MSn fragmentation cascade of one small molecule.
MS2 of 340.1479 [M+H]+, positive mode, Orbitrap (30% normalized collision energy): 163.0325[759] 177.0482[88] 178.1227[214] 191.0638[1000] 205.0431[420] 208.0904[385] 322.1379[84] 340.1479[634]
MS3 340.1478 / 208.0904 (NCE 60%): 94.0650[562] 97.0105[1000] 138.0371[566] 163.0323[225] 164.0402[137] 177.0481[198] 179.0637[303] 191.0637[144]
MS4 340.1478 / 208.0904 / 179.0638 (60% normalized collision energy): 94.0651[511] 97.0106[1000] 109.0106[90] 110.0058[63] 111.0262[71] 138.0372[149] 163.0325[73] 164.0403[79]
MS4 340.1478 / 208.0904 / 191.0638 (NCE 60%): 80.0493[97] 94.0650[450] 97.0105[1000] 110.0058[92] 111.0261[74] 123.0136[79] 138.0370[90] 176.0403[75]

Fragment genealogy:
C19H22N3OS+, minus C9H8O gives C10H14N3S+, minus CH3N gives C9H11N2S+
C19H22N3OS+, minus C9H8O gives C10H14N3S+, minus H3N gives C10H11N2S+
{"formula": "C19H21N3OS", "smiles": "Cn1cc(-c2cccs2)nc1CCNC(=O)CCc1ccccc1"}
